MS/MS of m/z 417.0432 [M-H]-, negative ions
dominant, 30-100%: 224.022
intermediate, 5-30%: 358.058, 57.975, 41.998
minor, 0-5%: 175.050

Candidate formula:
C18H15ClN4O4S
For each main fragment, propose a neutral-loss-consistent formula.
224.022 C9H7ClN3O2-, 57.975 CNS-, 41.998 CNO-
Can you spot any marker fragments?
41.998 = cyanate
Candidate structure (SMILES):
COC(=O)c1ccc(NC(=S)NC(=O)c2ccc(Cn3cc(Cl)cn3)o2)cc1
Instrument:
Orbitrap ID-X
Energy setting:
NCE 15%
